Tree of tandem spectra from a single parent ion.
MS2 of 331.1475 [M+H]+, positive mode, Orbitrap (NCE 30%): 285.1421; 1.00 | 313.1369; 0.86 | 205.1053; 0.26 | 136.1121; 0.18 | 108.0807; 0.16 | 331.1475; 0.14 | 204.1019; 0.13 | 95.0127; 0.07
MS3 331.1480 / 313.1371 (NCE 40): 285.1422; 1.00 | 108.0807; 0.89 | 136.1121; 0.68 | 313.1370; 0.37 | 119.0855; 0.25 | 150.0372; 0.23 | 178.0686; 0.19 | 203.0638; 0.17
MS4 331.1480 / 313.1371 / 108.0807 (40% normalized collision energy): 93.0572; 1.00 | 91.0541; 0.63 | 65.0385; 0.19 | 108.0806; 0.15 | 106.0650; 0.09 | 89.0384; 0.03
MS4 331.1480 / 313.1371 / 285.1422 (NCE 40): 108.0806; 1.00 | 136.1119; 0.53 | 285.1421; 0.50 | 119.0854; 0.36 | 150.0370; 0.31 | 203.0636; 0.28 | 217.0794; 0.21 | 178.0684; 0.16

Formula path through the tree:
C18H23N2O2S+, minus H2O gives C18H21N2OS+, minus C11H11NOS gives C7H10N+
C18H23N2O2S+, minus H2O gives C18H21N2OS+, minus CO gives C17H21N2S+
- Identify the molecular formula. C18H22N2O2S
- Which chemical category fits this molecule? Benzenoids > Benzene and substituted derivatives > Aniline and substituted anilines
- Best-matching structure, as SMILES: CCCC1CC(C)(c2csc(Nc3ccc(C)cc3)n2)OC1=O
- Name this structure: 5-Methyl-3-propyl-5-(2-p-tolylamino-thiazol-4-yl)-dihydro-furan-2-one
